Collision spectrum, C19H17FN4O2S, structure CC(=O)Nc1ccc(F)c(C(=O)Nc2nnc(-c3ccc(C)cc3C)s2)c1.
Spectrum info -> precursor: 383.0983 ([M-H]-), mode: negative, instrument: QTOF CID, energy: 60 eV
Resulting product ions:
82.0295 (7), 90.0350 (15, C6H4N-), 110.0411 (41, C6H5FN-), 131.0249 (2, C7H3N2O-), 132.0454 (100, C8H6NO-), 135.0355 (5), 136.0205 (6, C7H3FNO-), 150.0364 (3, C8H5FNO-), 152.0513 (72, C8H7FNO-), 155.0609 (3), 157.0275 (5), 158.0359 (3), 172.0506 (2), 174.9968 (2), 177.0331 (3), 177.0463 (4), 178.0425 (22), 200.0477 (3), 220.0535 (32)
CCS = 201.8
